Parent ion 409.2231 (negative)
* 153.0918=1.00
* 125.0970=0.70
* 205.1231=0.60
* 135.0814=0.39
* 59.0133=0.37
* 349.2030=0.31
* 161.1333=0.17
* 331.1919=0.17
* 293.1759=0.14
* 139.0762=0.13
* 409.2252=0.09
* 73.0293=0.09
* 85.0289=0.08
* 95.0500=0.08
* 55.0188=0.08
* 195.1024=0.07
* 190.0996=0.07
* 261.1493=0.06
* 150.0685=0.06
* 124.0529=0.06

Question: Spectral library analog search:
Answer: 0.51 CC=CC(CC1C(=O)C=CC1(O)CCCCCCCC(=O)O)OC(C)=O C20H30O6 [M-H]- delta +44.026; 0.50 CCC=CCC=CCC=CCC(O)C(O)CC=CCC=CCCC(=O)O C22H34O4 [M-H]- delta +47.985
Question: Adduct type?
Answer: [M-H]-
Question: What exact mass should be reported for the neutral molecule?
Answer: 410.2305
Question: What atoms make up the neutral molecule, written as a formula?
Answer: C22H34O7
Question: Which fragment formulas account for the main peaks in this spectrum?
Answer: 349.2030 C20H29O5-, 331.1919 C20H27O4-, 205.1231 C13H17O2-, 161.1333 C12H17-, 153.0918 C9H13O2-, 135.0814 C9H11O-, 125.0970 C8H13O-, 59.0133 C2H3O2-
Question: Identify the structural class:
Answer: Lipids and lipid-like molecules / Prenol lipids
Question: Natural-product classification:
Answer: Terpenoids; Diterpenoids; Labdane diterpenoids
Question: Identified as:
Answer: Isoforskolin
Question: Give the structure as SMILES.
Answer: C=CC1(C)CC(=O)C2(O)C(C)(O1)C(O)C(OC(C)=O)C1C(C)(C)CCC(O)C12C
Question: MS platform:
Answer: Orbitrap ID-X, MSn scans merged into one pseudo-MS2
Question: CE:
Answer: stepped or merged NCE 20/30/40/60
